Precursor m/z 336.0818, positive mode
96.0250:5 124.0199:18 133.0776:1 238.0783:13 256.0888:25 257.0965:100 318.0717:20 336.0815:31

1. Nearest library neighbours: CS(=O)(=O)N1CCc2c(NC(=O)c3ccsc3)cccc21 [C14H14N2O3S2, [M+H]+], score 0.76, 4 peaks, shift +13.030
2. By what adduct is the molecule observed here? [M+H]+
3. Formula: C15H14FN3O3S
4. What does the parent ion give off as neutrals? H2O (water) to 318.0717
5. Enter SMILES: c1cc(NC(=O)c2ccc(F)cn2)c2c(c1)N(S(C)(=O)=O)CC2
6. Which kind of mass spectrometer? Bruker timsTOF Pro 2
7. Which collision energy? 20 eV
8. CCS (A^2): 167.2
